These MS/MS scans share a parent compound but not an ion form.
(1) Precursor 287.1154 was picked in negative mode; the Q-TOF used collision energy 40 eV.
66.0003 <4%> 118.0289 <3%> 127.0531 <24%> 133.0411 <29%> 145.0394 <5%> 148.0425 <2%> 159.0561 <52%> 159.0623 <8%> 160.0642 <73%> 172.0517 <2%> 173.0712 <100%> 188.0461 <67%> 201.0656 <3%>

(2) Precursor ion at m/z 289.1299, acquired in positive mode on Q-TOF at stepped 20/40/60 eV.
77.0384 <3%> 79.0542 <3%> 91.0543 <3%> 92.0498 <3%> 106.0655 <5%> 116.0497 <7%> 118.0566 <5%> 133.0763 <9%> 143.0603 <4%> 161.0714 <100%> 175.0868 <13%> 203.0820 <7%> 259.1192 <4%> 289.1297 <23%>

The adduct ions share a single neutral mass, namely 288.1227 from 287.1154 as [M-H]-; 288.1226 from 289.1299 as [M+H]+.
FORMULA: C14H16N4O3
FRAGMENTS: from the [M+H]+ precursor, 203.0820 C11H11N2O2+; 175.0868 C10H11N2O+; 161.0714 C9H9N2O+; 133.0763 C8H9N2+; 116.0497 C8H6N+
SMILES: COCc1noc(CCc2c(C)[nH]c(=O)c(C#N)c2C)n1
